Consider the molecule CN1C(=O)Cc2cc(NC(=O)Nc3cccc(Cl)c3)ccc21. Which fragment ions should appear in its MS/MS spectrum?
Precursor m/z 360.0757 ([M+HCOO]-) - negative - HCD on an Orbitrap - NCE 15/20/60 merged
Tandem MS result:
[126.011, 46] C6H5ClN- | [146.048, 23] | [161.071, 15] C9H9N2O- | [172.027, 4] | [187.050, 100] C10H7N2O2- | [314.070, 60] C16H13ClN3O2-
